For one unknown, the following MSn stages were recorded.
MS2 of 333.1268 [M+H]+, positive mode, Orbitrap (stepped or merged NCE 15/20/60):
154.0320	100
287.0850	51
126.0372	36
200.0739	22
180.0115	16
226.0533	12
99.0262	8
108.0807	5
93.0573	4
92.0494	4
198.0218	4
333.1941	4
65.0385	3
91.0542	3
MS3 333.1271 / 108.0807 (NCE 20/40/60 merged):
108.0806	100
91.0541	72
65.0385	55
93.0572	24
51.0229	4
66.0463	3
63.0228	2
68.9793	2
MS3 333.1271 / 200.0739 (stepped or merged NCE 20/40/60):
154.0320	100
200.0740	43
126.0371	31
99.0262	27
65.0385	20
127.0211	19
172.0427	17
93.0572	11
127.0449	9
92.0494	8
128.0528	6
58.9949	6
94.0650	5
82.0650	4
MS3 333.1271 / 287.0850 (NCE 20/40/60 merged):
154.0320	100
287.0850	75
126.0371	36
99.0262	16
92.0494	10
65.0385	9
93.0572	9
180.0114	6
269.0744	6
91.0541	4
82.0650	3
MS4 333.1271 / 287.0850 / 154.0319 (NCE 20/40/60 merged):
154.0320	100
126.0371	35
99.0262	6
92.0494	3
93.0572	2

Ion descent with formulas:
C17H21N2O3S+, minus C10H11NO3S gives C7H10N+
C17H21N2O3S+, minus C8H7NO gives C9H14NO2S+
C17H21N2O3S+, minus C2H6O gives C15H15N2O2S+, minus C8H7NO gives C7H8NOS+
Formula	C17H20N2O3S
Smiles	CCOC(=O)c1c(NC(=O)Nc2ccccc2C)sc(C)c1C
